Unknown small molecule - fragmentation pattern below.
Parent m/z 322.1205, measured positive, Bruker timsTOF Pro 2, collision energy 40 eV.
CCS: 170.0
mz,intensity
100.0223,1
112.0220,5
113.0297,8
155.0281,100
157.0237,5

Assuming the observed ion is [M+H]+, M is 322.1205 - 1.0073 = 321.1132 Da.
Accurate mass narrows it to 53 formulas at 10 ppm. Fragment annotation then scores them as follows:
C7H18ClF2N7O3 +1.4 ppm, 100%
C13H18F3N3OS +3.0 ppm, 100%
C10H16F5N3O3 +6.4 ppm, 100%
C16H17F2N3S +6.5 ppm, 100%
Fragment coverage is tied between C13H18F3N3OS and C10H16F5N3O3; the assignment is C13H18F3N3OS (+3.0 ppm, RDBE 5).
How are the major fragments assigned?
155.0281 C6H7N2OS+, loss of C7H12F3N
113.0297 C5H7NS+, loss of C8H12F3N2O
112.0220 C5H6NS+, loss of C8H13F3N2O
Annotated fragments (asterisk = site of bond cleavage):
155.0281 *C(=O)NCc1cnc(C)s1
113.0297 *Cc1cnc(C)s1
112.0220 *Cc1cnc(C)s1
Identified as Cc1ncc(CNC(=O)N(CCC(F)(F)F)C2CCC2)s1 (molecular formula C13H18F3N3OS).
